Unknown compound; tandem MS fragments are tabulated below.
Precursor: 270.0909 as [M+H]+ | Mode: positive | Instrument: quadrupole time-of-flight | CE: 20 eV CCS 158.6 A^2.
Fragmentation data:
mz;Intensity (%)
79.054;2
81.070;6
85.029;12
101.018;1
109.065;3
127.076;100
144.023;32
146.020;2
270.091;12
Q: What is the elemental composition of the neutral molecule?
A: C11H15N3O3S
Q: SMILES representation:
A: NC(=O)c1cnc(NC(=O)CCC2CCCO2)s1
